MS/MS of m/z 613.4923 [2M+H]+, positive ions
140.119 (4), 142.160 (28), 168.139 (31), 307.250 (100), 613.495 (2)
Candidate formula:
C17H30N4O
Substructures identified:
urea; pyrrolidine; pyrazole
Resolved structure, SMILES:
Cc1[nH]ncc1CCCNC(=O)N1CCCC1CC(C)(C)C
Instrument:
Bruker timsTOF Pro 2
Collision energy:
stepped 20/40/60 eV
Collision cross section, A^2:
262.6
